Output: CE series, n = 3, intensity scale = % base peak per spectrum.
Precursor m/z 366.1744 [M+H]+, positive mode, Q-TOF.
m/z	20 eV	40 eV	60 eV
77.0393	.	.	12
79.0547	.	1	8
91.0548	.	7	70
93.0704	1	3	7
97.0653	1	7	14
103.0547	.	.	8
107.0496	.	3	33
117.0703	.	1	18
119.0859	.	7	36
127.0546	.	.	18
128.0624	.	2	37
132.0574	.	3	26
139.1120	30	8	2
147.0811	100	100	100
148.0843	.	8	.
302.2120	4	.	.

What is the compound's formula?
C19H27NO4S
Structure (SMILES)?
CC1(C)CN(S(=O)(=O)CCc2ccc3c(c2)CCO3)C1C1CCCO1
Substance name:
1-[2-(2,3-dihydro-1-benzofuran-5-yl)ethanesulfonyl]-3,3-dimethyl-2-(oxolan-2-yl)azetidine
